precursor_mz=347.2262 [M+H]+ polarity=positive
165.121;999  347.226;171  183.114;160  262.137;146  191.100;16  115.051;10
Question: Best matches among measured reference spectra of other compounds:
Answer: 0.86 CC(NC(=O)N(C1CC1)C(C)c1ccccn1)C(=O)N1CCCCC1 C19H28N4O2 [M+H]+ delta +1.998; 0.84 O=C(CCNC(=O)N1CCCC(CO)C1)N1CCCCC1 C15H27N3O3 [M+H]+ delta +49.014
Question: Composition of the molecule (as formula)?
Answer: C16H28F2N4O2
Question: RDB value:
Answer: 4
Question: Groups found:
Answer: amide, tertiary amine, urea
Question: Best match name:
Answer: N-cyclopentyl-3-{[4-(2,2-difluoroethyl)-1,4-diazepane-1-carbonyl]amino}propanamide
Question: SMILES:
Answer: O=C(CCNC(=O)N1CCCN(CC(F)F)CC1)NC1CCCC1
Question: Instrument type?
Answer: Bruker timsTOF Pro 2
Question: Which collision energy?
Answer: 20 eV
Question: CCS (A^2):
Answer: 179.1
